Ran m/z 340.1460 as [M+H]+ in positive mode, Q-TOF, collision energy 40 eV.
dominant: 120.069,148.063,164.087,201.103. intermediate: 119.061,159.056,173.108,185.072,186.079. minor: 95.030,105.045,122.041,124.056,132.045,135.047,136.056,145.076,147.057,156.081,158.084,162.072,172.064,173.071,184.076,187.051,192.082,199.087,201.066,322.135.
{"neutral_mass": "339.1383", "precursor_ion": "C19H19FN3O2+", "fragments": "201.103 C12H13N2O+; 173.108 C11H13N2+; 164.087 C10H11FN+; 148.063 C8H8N2O+; 120.069 C7H8N2+", "formula": "C19H18FN3O2", "rdbe": "12", "groups": "lactam, aniline nitrogen, benzene ring, aryl fluoride", "smiles": "O=C1Cc2cc(NC3CCCN(c4cccc(F)c4)C3=O)ccc2N1"}
